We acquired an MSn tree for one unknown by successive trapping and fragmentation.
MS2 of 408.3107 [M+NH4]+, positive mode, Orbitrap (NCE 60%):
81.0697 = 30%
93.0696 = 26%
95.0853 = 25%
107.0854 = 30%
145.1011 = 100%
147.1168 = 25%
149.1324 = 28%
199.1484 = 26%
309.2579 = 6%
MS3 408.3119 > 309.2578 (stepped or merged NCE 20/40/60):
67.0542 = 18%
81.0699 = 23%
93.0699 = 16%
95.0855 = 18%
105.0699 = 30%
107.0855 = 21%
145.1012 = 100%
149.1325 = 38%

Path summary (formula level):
C24H42NO4+ -(CH9NO4)-> C23H33+
Formula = C24H38O4
Class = Bile acids, alcohols and derivatives
Smiles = CC(CCC(=O)O)C1CCC2C3CCC4CC(O)CCC4(C)C3CC(=O)C12C
Name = 12-Ketolithocholic acid
